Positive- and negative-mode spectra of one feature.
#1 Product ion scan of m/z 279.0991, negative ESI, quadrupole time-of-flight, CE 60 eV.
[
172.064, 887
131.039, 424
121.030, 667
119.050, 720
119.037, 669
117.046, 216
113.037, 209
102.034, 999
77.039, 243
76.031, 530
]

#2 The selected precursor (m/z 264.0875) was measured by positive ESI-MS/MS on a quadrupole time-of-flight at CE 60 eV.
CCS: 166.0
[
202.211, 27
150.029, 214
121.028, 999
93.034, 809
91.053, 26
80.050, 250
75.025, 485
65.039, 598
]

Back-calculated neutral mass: 280.1064 from 279.0991 as [M-H]-; 280.1068 from 264.0875 as [M+H-NH3]+.
formula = C13H16N2O5
fragments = from the [M-H]- precursor, 131.039 C8H5NO-, 121.030 C7H5O2-, 102.034 C7H4N-, 77.039 C6H5-, 76.031 C6H4-
name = 4-[(1-carbamoyl-2-methoxy-1-methylethyl)carbamoyl]benzoic acid
smiles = COCC(C)(NC(=O)c1ccc(C(=O)O)cc1)C(N)=O
